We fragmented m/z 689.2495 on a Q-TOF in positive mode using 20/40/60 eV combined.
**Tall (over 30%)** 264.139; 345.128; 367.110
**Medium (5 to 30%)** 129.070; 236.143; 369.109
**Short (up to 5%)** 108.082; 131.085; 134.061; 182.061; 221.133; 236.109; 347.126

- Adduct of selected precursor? [2M+H]+
- Neutral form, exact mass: 344.1195
- Determine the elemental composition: C18H20N2O3S
- What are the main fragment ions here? 264.139 C18H18NO+, 236.143 C17H18N+, 131.085 C10H11+, 129.070 C10H9+, 108.082 C7H10N+
- Anyone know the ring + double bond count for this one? 10
- Annotated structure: NS(=O)(=O)Cc1cccc(NC(=O)C2CCCc3ccccc32)c1
